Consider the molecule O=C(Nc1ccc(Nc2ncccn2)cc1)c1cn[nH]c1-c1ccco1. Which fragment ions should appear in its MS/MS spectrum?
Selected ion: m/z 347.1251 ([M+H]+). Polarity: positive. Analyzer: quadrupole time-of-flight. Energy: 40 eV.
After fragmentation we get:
106.0291=3; 107.0612=3 C6H7N2+; 108.0684=6 C6H8N2+; 123.0246=14; 124.0515=11; 133.0403=8 C7H5N2O+; 134.0244=7; 135.0562=3 C7H7N2O+; 150.0676=2 C7H8N3O+; 161.0353=100 C8H5N2O2+; 170.0716=5 C10H8N3+; 178.0980=8; 185.0831=5 C10H9N4+; 186.0897=3; 187.0982=42 C10H11N4+; 213.0776=3 C11H9N4O+
CCS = 190.6
